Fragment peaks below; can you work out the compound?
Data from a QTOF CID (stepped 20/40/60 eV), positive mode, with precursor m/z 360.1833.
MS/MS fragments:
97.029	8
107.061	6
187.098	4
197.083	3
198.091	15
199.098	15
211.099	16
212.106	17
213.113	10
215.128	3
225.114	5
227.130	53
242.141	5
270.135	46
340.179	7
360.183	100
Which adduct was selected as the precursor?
[M+H]+
Proposed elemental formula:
C18H22FN5O2
Give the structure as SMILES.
Cn1cc(-c2ccnc(C3CCN(C(=O)C4(F)CCOC4)CC3)n2)cn1
